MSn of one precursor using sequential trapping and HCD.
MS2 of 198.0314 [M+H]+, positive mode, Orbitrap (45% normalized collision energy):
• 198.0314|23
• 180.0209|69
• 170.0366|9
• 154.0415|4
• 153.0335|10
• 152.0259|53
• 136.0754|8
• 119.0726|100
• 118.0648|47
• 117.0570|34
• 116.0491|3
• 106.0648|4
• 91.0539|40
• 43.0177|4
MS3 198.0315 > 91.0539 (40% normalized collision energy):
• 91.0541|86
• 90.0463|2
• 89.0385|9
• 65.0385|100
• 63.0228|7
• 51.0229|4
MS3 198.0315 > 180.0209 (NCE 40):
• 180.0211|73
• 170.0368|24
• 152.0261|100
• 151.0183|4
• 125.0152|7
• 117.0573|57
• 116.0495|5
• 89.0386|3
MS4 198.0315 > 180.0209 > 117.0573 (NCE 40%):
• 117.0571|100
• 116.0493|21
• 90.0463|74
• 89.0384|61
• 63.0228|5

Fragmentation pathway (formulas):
C9H9ClNO2+ -(C2H2ClNO2)-> C7H7+
C9H9ClNO2+ -(H2O)-> C9H7ClNO+ -(CClO)-> C8H7N+
Molecular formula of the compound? C9H8ClNO2. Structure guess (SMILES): O=C(O)c1cc2c(cc1Cl)NCC2.
